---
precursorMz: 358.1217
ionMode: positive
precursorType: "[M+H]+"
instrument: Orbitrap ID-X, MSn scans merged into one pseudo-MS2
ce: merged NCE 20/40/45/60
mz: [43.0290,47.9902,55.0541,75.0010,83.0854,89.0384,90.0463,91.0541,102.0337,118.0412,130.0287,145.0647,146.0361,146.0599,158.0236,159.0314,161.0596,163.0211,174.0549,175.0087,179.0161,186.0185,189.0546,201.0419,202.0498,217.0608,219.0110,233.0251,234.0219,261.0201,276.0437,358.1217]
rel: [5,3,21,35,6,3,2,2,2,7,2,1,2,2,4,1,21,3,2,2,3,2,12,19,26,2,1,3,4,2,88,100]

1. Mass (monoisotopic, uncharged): 357.1147
2. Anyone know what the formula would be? C18H19N3O3S
3. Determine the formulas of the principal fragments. 276.0437 C12H10N3O3S+; 118.0412 C8H6O+; 55.0541 C4H7+
4. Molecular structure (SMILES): COc1ccc2oc(=O)c(-c3nnc(NC4CCCCC4)s3)cc2c1
5. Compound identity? 3-[5-(cyclohexylamino)-1,3,4-thiadiazol-2-yl]-6-methoxy-2H-chromen-2-one
